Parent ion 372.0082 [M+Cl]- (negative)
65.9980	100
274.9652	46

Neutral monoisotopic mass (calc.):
337.0385
Determine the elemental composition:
C15H13Cl2N3O2
How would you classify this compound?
Indolecarboxylic acids and derivatives
Resolved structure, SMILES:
CCOC(=O)c1c(C(C#N)=CN)c2ccc(Cl)c(Cl)c2n1C
Common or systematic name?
KH-CB19
Instrument:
Orbitrap ID-X
Which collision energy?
NCE 60
